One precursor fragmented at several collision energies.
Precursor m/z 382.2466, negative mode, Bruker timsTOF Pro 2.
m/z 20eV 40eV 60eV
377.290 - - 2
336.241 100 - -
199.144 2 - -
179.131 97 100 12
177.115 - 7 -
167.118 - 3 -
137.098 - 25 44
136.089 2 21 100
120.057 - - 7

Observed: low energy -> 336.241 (C17H30N5O2-) base peak; high energy -> 136.089 (C7H10N3-) base peak.
Adduct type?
[M+HCOO]-
Which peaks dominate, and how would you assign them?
336.241 C17H30N5O2-, 179.131 C9H15N4-, 136.089 C7H10N3-
Formula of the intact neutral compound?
C17H31N5O2
2D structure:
CCC(CC)(CNC(=O)N1CCn2c(C(C)C)nnc2C1C)OC
